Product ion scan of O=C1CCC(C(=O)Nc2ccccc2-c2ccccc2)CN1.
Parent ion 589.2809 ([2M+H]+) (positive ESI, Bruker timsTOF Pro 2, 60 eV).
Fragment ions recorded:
strong (>30%): 98.0612 170.0977 238.1231 266.1182
medium (5-30%): 126.0562 220.1117 224.1086 248.1080 250.1247 278.1173 295.1436
weak (<5%): 196.0782 206.0971 232.1130
CCS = 231.7
